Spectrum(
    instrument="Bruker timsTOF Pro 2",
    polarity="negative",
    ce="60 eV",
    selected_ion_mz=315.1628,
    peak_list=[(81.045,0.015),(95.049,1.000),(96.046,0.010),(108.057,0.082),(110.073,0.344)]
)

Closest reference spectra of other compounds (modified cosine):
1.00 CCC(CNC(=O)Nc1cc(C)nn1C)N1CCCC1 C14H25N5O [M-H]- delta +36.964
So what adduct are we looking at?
[M-H]-
Possible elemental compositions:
C17H21FN4O (+0.4 ppm), C16H26ClFN2O (-5.4 ppm), C11H23F3N4O3 (-6.8 ppm); 26 CHNOPSFCl formulas within 10 ppm
Proposed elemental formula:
C17H21FN4O
Give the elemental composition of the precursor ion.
C17H20FN4O-
Which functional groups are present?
urea; benzene ring; pyrrolidine; pyrazole; aryl fluoride
Structure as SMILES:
Cc1cc(NC(=O)N2CCCC2Cc2ccc(F)cc2)n(C)n1
